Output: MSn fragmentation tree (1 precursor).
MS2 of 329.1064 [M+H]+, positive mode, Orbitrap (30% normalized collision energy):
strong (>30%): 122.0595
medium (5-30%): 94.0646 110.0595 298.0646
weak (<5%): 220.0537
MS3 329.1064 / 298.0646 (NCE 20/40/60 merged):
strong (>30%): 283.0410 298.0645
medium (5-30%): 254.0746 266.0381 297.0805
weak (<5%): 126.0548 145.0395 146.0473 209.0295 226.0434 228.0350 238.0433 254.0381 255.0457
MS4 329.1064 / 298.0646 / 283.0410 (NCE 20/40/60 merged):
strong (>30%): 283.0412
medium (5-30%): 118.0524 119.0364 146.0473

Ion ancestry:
C16H17N4O2S+, minus CH5N gives C15H12N3O2S+, minus CH3 gives C14H9N3O2S+
FORMULA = C16H16N4O2S
SMILES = c1(-c2cccs2)cc(C(=O)N(C)Cc2cccnc2OC)n[nH]1
NAME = N-[(2-METHOXYPYRIDIN-3-YL)METHYL]-N-METHYL-3-(THIOPHEN-2-YL)-1H-PYRAZOLE-5-CARBOXAMIDE
